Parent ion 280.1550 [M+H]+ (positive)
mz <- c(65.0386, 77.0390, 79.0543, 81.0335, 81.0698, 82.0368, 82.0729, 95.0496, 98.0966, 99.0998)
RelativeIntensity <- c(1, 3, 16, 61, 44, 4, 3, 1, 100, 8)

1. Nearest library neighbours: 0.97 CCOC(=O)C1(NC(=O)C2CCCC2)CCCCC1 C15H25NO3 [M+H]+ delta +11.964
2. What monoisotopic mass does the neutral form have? 279.1471
3. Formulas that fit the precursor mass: C8H18F5N5 (-1.8 ppm), C15H21NO4 (+2.4 ppm), C13H26FNS2 (-4.8 ppm), C13H18FN5O (-6.5 ppm), C15H22ClN3 (-9.0 ppm); 14 CHNOPSFCl formulas within 10 ppm
4. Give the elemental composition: C15H21NO4
5. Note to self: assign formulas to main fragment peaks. 98.0966 C6H12N+, 81.0698 C6H9+, 81.0335 C5H5O+, 79.0543 C6H7+
6. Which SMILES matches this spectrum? C1CCCCC1(NC(=O)CCc1ccco1)C(=O)OC
7. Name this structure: methyl 1-[3-(furan-2-yl)propanamido]cyclohexane-1-carboxylate
8. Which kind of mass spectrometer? Bruker timsTOF Pro 2
9. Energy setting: 60 eV
10. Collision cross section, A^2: 158.5
